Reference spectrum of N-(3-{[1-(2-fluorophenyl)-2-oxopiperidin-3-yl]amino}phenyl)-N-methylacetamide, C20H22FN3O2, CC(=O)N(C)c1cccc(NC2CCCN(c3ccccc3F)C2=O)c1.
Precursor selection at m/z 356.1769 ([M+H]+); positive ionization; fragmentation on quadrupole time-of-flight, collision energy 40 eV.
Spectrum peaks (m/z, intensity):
over 30%: m/z 162.092 [C10H12NO+]	164.087 [C10H11FN+]	217.134 [C13H17N2O+]
5 to 30%: m/z 122.040 [C7H5FN+]	122.084 [C7H10N2+]	144.081 [C10H10N+]	173.107 [C11H13N2+]	175.123 [C11H15N2+]
up to 5%: m/z 130.065 [C9H8N+]	159.092 [C10H11N2+]	160.099 [C10H12N2+]	295.148
